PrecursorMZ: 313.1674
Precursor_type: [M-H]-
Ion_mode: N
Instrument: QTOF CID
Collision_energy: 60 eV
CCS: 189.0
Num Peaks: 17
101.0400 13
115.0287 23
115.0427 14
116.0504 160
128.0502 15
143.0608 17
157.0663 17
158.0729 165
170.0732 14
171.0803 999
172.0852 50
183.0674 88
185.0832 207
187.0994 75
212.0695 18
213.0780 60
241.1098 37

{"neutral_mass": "314.1743", "precursor_ion": "C17H21N4O2-", "fragments": "241.1098 C13H13N4O-, 213.0780 C11H9N4O-, 187.0994 C10H11N4-, 185.0832 C10H9N4-, 183.0674 C10H7N4-, 171.0803 C12H11O-, 158.0729 C9H8N3-, 116.0504 C8H6N-", "formula": "C17H22N4O2", "rdbe": "9", "groups": "amide, alcohol, benzene ring", "smiles": "Cc1nc(-c2cccc(CNC(=O)C3CCC(O)CC3)c2)n[nH]1"}
